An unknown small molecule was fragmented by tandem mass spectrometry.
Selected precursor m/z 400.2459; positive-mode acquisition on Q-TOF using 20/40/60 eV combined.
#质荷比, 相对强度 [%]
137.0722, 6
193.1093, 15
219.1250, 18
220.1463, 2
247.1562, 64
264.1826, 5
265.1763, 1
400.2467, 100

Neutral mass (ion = [M+H]+): 400.2459 - 1.0073 = 399.2386 Da.
Accurate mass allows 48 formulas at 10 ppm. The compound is C20H29N7O2 (+0.9 ppm, 10 rings plus double bonds).
Key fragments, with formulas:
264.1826 C13H22N5O+, loss of C7H8N2O
247.1562 C13H19N4O+, loss of C7H11N3O
219.1250 C11H15N4O+, loss of C9H15N3O
193.1093 C9H13N4O+, loss of C11H17N3O
137.0722 C7H9N2O+, loss of C13H21N5O
Likely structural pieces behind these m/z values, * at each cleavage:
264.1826 *NC1CCCN(c2cc(N3CCOCC3)ncn2)C1
247.1562 *C1CCCN(c2cc(N3CCOCC3)ncn2)C1
137.0722 *C(=O)c1cc(C(C)C)[nH]n1
Candidate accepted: O=C(NC1CCCN(c2cc(N3CCOCC3)ncn2)C1)c1cc(C(C)C)[nH]n1, C20H29N7O2.
